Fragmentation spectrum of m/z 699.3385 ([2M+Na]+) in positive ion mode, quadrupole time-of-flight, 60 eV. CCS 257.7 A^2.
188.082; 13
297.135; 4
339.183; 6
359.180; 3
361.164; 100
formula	C19H22N4O2
rdbe	11
groups	amide, methoxy, benzene ring, pyridine, pyrazole
smiles	COc1ccccc1CCNC(=O)c1cnc2c(cnn2C(C)C)c1
